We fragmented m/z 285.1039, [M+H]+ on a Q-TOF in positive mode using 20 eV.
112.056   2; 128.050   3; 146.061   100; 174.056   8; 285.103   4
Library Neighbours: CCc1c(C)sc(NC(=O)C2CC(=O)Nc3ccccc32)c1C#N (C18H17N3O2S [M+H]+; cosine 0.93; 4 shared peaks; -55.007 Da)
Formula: C16H13FN2O2
Fragments: 174.056 C10H8NO2+, 146.061 C9H8NO+
Smiles: O=C1CC(C(=O)Nc2ccccc2F)c2ccccc2N1
